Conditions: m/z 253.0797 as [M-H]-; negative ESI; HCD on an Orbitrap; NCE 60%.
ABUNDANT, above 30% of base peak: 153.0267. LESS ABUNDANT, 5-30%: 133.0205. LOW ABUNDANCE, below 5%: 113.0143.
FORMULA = C12H12F2N2O2
FRAGMENTS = 153.0267 C7H3F2N2-; 133.0205 C7H2FN2-; 113.0143 C7HN2-
RDBE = 7
SMILES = CC(C)C(C(=O)O)n1cnc2cc(F)c(F)cc21
